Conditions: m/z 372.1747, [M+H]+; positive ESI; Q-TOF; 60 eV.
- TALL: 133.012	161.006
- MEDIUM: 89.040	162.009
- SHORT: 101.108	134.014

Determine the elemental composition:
C20H25N3O2S
Name:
1-[1-(1-benzothiophene-3-carbonyl)piperidine-4-carbonyl]-4-methylpiperazine
Can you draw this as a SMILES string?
CN1CCN(C(=O)C2CCN(C(=O)c3csc4ccccc34)CC2)CC1
